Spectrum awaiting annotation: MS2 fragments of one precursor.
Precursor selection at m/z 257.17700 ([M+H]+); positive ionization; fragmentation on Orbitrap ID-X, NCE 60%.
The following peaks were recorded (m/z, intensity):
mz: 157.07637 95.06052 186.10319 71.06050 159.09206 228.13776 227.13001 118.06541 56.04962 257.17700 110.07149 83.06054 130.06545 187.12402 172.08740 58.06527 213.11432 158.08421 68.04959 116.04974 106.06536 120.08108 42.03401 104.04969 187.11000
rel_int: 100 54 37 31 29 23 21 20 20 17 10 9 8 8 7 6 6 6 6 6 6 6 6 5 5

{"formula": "C15H20N4", "smiles": "n1c(N(CC)c2ccccc2)cc(=NC)n(C)c1C"}
